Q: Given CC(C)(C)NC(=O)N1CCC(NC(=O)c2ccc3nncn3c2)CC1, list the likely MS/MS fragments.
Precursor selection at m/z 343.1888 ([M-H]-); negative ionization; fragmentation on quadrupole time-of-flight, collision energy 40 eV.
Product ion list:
strong (>30%): 118.042
medium (5-30%): 244.121
weak (<5%): 91.033
Ion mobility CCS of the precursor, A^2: 197.5
